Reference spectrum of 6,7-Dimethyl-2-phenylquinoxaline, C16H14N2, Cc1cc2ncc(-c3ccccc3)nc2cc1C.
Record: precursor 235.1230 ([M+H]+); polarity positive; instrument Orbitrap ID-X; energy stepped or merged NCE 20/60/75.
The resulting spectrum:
77.0384:21[C6H5+] 79.0541:101[C6H7+] 103.0541:302 104.0494:38 105.0446:21 105.0698:87 130.0651:101 142.0526:26[C9H6N2+] 157.0761:269[C10H9N2+] 193.0890:29 208.1126:42 219.0924:38[C15H11N2+] 220.1001:37[C15H12N2+] 235.1234:999[C16H15N2+]
